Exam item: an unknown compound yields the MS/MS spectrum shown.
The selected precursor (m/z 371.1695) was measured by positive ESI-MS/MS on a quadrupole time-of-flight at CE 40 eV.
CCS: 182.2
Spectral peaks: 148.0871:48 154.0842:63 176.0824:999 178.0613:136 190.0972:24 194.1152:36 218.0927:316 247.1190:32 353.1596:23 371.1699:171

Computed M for [M+H]+: 371.1695 - 1.0073 = 370.1622
Taking C17H21F3N4O2 from the 78 candidates at 10 ppm (+1.5 ppm error, RDBE 8).
Sub-formulas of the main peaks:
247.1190 C12H15N4O2+, loss of C5H7F3
218.0927 C11H12N3O2+, loss of C6H10F3N
176.0824 C9H10N3O+, loss of C8H12F3NO
154.0842 C6H11F3N+, loss of C11H11N3O2
148.0871 C8H10N3+, loss of C9H12F3NO2
Assigned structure Cc1nc2cc(O)nn2c(C)c1CCC(=O)N1CC(C)(CC(F)(F)F)C1; molecular formula C17H21F3N4O2.
